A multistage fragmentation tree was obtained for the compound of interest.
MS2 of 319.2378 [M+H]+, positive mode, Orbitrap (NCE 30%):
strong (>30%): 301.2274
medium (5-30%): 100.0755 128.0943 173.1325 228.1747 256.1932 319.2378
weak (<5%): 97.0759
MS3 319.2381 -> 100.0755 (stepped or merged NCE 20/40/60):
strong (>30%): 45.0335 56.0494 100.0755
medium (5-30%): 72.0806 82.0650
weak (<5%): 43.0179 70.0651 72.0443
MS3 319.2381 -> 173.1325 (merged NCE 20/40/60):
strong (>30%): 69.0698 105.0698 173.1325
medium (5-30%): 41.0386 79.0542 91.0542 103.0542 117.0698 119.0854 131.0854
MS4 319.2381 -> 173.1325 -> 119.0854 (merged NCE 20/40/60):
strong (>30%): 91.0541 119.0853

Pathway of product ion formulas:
C19H31N2O2+ -(C14H21NO)-> C5H10NO+
C19H31N2O2+ -(C6H14N2O2)-> C13H17+ -(C4H6)-> C9H11+
1. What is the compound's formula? C19H30N2O2
2. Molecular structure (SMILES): OCCN1CCN(CC(O)c2ccc(C3CCCC3)cc2)CC1
